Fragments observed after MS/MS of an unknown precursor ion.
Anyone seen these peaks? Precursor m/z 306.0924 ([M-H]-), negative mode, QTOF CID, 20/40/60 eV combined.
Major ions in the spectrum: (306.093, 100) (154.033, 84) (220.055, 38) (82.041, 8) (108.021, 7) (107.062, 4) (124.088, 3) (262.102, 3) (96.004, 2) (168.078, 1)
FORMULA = C14H17N3O3S
GROUPS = carboxylic acid; amide; thiophene; pyrazole
SMILES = CC(C(=O)Nc1ccn(C(C)(C)C(=O)O)n1)c1cccs1
NAME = 2-methyl-2-{3-[2-(thiophen-2-yl)propanamido]-1H-pyrazol-1-yl}propanoic acid
